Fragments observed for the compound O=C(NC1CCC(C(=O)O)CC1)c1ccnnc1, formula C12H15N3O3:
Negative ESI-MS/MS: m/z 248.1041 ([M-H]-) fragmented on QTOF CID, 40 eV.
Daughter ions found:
n              Product m/z    intensity
--------------------------------------------
1              79.0306        100
2              168.0670       38
3              124.0767       21
4              125.0608       5
5              248.1034       5
CCS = 157.2
